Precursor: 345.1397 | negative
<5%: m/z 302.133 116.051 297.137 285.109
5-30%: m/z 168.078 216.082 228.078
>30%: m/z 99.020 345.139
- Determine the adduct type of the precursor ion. [M-H]-
- Formula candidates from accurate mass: C17H22N4O2S (+1.8 ppm), C11H22ClF3N6O (-7.5 ppm), C14H24Cl2N6 (+8.7 ppm), C14H23F5N2S (-9.3 ppm); 69 CHNOPSFCl formulas within 10 ppm
- Anyone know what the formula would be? C17H22N4O2S
- formula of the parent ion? C17H21N4O2S-
- Which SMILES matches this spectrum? CSC1CCN(C(=O)C(Cc2c[nH]c3ccccc23)NC(N)=O)C1
- Instrument: Bruker timsTOF Pro 2
- CE: 20/40/60 eV combined
- Collision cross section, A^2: 177.7
